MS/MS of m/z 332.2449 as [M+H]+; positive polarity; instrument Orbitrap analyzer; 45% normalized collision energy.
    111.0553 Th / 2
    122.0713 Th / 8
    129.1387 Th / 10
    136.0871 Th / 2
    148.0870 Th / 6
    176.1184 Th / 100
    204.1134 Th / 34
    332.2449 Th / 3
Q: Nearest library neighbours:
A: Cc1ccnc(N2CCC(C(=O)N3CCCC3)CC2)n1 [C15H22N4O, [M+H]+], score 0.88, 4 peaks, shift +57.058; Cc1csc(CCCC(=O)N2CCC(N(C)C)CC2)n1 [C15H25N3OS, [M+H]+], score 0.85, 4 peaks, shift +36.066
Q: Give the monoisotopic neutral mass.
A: 331.2372
Q: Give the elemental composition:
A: C18H29N5O
Q: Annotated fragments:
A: 204.1134 C11H14N3O+, 176.1184 C10H14N3+, 129.1387 C7H17N2+
Q: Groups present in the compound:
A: amide, tertiary amine, piperidine, piperazine, pyrimidine
Q: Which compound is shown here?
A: 4-METHYL-2-[3-(4-PROPYLPIPERAZINE-1-CARBONYL)PIPERIDIN-1-YL]PYRIMIDINE
Q: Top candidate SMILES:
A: CCCN1CCN(C(=O)C2CCCN(c3nccc(C)n3)C2)CC1
